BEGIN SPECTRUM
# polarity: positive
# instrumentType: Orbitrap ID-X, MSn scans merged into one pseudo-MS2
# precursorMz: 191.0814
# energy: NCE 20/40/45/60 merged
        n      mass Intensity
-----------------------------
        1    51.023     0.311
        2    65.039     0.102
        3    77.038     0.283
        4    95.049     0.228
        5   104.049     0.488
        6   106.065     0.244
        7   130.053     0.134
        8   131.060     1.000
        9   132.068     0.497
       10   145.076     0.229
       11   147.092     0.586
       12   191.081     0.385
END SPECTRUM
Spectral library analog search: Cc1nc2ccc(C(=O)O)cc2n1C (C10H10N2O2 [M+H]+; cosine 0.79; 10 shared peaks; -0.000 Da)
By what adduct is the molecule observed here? [M+H]+
Neutral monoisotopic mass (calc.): 190.0742
Candidate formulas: C10H10N2O2 (-0.5 ppm), C5H11ClN6 (+4.0 ppm)
Molecular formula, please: C10H10N2O2
MS2 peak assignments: 147.092 C9H11N2+, 132.068 C8H8N2+, 131.060 C8H7N2+
Neutral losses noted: CO2 (carbon dioxide) to 147.092
Structure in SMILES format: Cc1nc2cc(C(=O)O)ccc2n1C
